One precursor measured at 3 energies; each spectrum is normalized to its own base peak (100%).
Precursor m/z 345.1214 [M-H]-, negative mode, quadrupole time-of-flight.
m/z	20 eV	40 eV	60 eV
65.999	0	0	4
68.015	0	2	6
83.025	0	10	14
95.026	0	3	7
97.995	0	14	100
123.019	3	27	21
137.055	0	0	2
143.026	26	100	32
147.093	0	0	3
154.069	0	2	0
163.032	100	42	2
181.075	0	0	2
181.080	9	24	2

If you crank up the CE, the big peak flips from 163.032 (C5H5F2N2O2-) to 97.995 (C3H2N2S-).
Q: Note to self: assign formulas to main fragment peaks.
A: 181.080 C9H13N2S-, 163.032 C5H5F2N2O2-, 143.026 C5H4FN2O2-, 123.019 C5H3N2O2-, 97.995 C3H2N2S-, 83.025 C3H3N2O-
Q: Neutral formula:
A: C14H20F2N4O2S
Q: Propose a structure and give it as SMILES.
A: O=C(CNC(=O)Nc1ncc(C2CCCCC2)s1)NCC(F)F
